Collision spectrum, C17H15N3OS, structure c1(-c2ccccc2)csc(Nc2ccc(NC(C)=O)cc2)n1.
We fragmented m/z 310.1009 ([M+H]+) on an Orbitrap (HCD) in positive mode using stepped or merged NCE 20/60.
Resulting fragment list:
{"msms": [[91.0539, 0.11], [94.0648, 0.10, "C6H8N+"], [107.0601, 0.05, "C6H7N2+"], [131.0601, 0.04, "C8H7N2+"], [134.0182, 0.28], [135.0260, 0.05], [136.0754, 0.04, "C8H10NO+"], [148.0213, 0.07], [150.0369, 0.05], [175.0323, 0.06, "C9H7N2S+"], [310.1009, 1.00, "C17H16N3OS+"]]}
